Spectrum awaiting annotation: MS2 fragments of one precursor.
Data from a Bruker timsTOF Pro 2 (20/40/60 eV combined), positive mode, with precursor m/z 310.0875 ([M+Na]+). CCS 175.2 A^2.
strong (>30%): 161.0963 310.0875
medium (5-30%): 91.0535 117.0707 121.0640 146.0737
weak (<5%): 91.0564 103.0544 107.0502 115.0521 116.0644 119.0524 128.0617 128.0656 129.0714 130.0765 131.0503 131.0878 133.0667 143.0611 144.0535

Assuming [M+Na]+, what neutral mass results? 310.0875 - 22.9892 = 287.0983 Da.
Formula: C16H17NO2S, +1.0 ppm, RDBE 9 (one of 32 candidates at 10 ppm).
Proposed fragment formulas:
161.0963 C11H13O+, loss of C5H4NNaOS
146.0737 C10H10O+, loss of C6H7NNaOS
121.0640 C8H9O+, loss of C8H8NNaOS
117.0707 C9H9+, loss of C7H8NNaO2S
91.0535 C7H7+, loss of C9H10NNaO2S; benzyl/tropylium
Candidate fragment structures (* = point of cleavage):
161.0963 *C(c1ccc(OC)cc1)C1CC1
146.0737 *Oc1ccc(C(*)C2CC2)cc1
121.0640 *C(*)c1ccc(OC)cc1
Structure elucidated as COc1ccc(C(NC(=O)c2cccs2)C2CC2)cc1; its formula is C16H17NO2S.
A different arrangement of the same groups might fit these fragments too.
